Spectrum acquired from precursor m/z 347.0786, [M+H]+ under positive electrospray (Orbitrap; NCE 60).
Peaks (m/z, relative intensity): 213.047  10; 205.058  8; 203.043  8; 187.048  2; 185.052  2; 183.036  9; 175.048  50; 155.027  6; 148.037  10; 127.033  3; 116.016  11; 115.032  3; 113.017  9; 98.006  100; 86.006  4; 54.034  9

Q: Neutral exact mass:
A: 346.0711
Q: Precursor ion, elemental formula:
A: C13H14F3N4O2S+
Q: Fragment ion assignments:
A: 213.047 C9H7F2N2O2+, 183.036 C8H5F2N2O+, 175.048 C7H6F3N2+, 113.017 C4H5N2S+, 98.006 C4H4NS+
Q: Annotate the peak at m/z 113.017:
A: C4H5N2S+
Q: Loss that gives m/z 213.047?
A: C4H7FN2S
Q: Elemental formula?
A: C13H13F3N4O2S
Q: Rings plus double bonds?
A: 8
Q: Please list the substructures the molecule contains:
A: amide; pyrazole; thiazole; trifluoromethyl
Q: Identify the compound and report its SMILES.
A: O=C(Cn1nc(C(F)(F)F)c2c1CCOC2)NCc1nccs1
